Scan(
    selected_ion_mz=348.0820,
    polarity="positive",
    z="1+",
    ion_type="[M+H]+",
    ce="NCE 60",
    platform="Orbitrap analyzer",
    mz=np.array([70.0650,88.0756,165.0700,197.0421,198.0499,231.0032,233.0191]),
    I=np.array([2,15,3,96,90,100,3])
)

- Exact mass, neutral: 347.0747
- Which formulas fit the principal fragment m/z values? 233.0191 C13H10ClS+, 231.0032 C13H8ClS+, 198.0499 C13H10S+, 197.0421 C13H9S+, 88.0756 C4H10NO+
- Calculated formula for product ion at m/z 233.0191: C13H10ClS+
- What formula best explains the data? C18H18ClNO2S
- So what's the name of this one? 4-{[5-chloro-2-(phenylsulfanyl)phenyl]acetyl}morpholine
- Structure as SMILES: O=C(Cc1cc(Cl)ccc1Sc1ccccc1)N1CCOCC1
